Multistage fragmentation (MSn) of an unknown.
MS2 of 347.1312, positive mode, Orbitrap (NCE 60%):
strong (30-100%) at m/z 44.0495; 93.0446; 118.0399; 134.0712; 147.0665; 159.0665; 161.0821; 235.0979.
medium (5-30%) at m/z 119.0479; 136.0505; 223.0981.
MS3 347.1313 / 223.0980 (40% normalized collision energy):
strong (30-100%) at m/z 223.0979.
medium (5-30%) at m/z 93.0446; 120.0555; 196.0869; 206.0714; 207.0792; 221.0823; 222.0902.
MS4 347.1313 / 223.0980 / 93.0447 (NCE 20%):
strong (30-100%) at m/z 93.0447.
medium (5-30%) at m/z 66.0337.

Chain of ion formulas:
C17H17F2N4O2+, minus C4H6F2O2 gives C13H11N4+
- Anyone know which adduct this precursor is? [M+H]+
- Which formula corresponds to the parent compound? C17H16F2N4O2
- Structure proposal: FC(F)Oc1cccc(C2CN(c3ncnc4[nH]ccc34)CCO2)c1
